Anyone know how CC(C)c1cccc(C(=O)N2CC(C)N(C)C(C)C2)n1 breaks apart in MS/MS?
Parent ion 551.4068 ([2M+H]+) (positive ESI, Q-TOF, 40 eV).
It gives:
major (30-100%): [276.208 [C16H26N3O+],205.136]
moderate (5-30%): [258.199 [C16H24N3+],219.149 [C13H19N2O+],146.061 [C9H8NO+],245.165 [C15H21N2O+]]
Ion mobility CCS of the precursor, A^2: 234.3
